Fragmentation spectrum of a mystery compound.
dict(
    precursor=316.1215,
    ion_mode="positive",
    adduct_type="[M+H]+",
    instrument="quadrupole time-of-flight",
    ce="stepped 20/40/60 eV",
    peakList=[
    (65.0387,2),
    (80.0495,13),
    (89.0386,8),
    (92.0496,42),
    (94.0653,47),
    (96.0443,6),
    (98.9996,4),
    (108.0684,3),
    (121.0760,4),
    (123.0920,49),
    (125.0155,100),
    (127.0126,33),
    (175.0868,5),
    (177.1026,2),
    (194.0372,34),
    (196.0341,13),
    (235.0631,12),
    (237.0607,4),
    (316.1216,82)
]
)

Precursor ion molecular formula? C17H19ClN3O+. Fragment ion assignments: 125.0155 C7H6Cl+; 123.0920 C7H11N2+; 94.0653 C6H8N+. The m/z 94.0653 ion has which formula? C6H8N+. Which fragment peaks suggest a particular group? 125.0155 = chlorobenzyl. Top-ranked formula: C17H18ClN3O. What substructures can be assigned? lactam, secondary amine, benzene ring, pyridine, aryl chloride. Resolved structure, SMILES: CN1C(=O)CC(NCc2cccc(Cl)c2)C1c1cccnc1.
